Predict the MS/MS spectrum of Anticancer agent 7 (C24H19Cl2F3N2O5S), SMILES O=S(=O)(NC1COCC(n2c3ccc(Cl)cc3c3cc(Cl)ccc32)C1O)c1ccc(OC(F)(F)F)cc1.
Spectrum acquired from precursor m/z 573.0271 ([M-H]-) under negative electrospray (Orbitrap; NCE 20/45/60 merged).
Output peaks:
Abundant (> 30 %): 84.990 [CF3O-],224.983,233.987,573.025 [C24H18Cl2F3N2O5S-]. Less abundant (5–30 %): 239.994,275.998,338.030. Low abundance (≤ 5 %): 266.009.
